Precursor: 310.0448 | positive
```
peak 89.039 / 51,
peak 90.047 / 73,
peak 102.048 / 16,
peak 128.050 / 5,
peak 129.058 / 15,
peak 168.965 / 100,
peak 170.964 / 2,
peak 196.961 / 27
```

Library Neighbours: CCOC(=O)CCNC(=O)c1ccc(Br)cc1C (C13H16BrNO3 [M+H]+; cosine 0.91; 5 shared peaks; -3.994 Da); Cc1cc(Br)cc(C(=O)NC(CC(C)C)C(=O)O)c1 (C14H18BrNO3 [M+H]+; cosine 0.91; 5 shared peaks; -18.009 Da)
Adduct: [M+H-NH3]+
Formula: C14H19BrN2O2
Precursor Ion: C14H17BrNO2+
Fragments: 168.965 C7H6Br+, 90.047 C7H6+, 89.039 C7H5+
Smiles: CCCCN(CC(N)=O)C(=O)c1ccc(Br)cc1C
Name: 2-[1-(4-bromo-2-methylphenyl)-N-butylformamido]acetamide
Instrument: Bruker timsTOF Pro 2
Collision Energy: 60 eV
Ccs: 168.9
